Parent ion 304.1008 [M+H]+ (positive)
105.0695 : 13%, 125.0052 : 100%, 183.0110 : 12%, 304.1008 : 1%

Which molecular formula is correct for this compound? C16H17NO3S. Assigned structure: Cc1cccc(CNC(=O)COC(=O)c2ccc(C)s2)c1. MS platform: Orbitrap ID-X. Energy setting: NCE 15%.
